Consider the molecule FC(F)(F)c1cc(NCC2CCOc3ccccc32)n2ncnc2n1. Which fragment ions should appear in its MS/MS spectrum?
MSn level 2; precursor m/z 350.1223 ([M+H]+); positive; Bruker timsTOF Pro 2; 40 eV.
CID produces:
   Product m/z    rel_int (%)     assignment
--------------------------------------------
        91.055             71
       107.050             20         C7H7O+
       119.050              3         C8H7O+
       119.086             28
       129.071              5
       132.058             14
       147.081            100       C10H11O+
       204.050              5      C6H5F3N5+
